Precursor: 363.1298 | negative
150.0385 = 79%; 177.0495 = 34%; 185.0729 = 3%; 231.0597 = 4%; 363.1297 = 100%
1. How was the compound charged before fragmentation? [M-H]-
2. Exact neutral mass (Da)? 364.1369
3. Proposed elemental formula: C17H21FN4O2S
4. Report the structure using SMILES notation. N#Cc1c(NC(=O)CCN2CC(F)CC2C(N)=O)sc2c1CCCC2
5. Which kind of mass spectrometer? Bruker timsTOF Pro 2
6. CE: 20/40/60 eV combined
7. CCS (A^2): 186.7
